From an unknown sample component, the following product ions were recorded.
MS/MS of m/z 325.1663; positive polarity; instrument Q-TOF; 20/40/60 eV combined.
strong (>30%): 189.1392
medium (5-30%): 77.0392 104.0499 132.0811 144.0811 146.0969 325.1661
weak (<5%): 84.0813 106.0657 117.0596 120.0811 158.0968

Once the [M+H]+ adduct is accounted for, M = 325.1663 - 1.0073 = 324.1590 Da.
Accurate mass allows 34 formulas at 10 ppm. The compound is C18H20N4O2 (+1.2 ppm, 11 rings plus double bonds).
Key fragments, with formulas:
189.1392 C12H17N2+, loss of C6H4N2O2
146.0969 C10H12N+, loss of C8H9N3O2
132.0811 C9H10N+, loss of C9H11N3O2
104.0499 C7H6N+, loss of C11H15N3O2
77.0392 C6H5+, loss of C12H16N4O2; phenyl
Annotation: c1(N2CCCN(Cc3nc(-c4ccoc4)no3)CC2)ccccc1, C18H20N4O2
